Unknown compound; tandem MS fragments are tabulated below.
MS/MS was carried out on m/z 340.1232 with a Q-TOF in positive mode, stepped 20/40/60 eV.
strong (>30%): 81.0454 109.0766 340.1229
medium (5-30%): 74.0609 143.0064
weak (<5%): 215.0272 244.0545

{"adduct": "[M+H]+", "precursor_ion": "C16H20ClFN3O2+", "formula": "C16H19ClFN3O2", "groups": "amide, alcohol, benzene ring, pyrazole, aryl fluoride, aryl chloride", "smiles": "CCn1cc(CN(CCO)C(=O)Cc2c(F)cccc2Cl)cn1"}
